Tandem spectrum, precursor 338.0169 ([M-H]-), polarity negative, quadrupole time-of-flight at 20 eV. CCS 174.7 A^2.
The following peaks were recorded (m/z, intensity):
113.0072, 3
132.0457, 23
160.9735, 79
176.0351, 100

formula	C14H13NO5S2
smiles	CS(=O)(=O)c1ccsc1C(=O)NCc1cccc(C(=O)O)c1
name	3-{[(3-methanesulfonylthiophen-2-yl)formamido]methyl}benzoic acid
